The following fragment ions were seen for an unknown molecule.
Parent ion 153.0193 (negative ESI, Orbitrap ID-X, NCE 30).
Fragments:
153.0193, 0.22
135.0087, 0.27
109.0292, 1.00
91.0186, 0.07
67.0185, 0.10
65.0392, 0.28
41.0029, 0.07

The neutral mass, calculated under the [M-H]- assumption, is 153.0193 + 1.0073 = 154.0266 Da.
Within 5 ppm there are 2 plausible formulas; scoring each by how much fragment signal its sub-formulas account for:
C7H6O4 -0.2 ppm, 100%
C5H8F2OS +1.2 ppm, 40%
The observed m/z 109.0292 matches C6H5O2-, which is contained in C7H6O4 and absent from C5H8F2OS.
Going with C7H6O4 here - most fragments fit it, -0.2 ppm off, RDBE 5.
Annotated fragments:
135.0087 C7H3O3-, loss of water (H2O)
109.0292 C6H5O2-, loss of carbon dioxide (CO2)
91.0186 C6H3O-, loss of CH2O3
65.0392 C5H5-, loss of C2O4
Substructures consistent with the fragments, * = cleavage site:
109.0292 *c1c(O)cccc1O
Classification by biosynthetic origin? Shikimates and Phenylpropanoids; Phenolic acids (C6-C1)
Taxa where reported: Olea europaea
Confirmed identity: 2,6-DIHYDROXYBENZOIC ACID, C7H6O4, O=C(O)c1c(O)cccc1O
